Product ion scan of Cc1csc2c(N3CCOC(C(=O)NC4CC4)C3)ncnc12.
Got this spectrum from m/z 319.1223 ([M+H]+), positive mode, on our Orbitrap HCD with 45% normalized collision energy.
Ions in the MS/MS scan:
| mass | Relative intensity | assignment |
| :--- | :--- | :--- |
| 162.9733 | 21 |  |
| 165.0480 | 19 |  |
| 178.0432 | 30 | C8H8N3S+ |
| 179.0510 | 9 | C8H9N3S+ |
| 180.9840 | 15 |  |
| 190.0434 | 8 | C9H8N3S+ |
| 192.0588 | 62 | C9H10N3S+ |
| 206.0384 | 8 | C9H8N3OS+ |
| 206.0746 | 17 | C10H12N3S+ |
| 234.0694 | 100 | C11H12N3OS+ |
| 319.1220 | 90 | C15H19N4O2S+ |
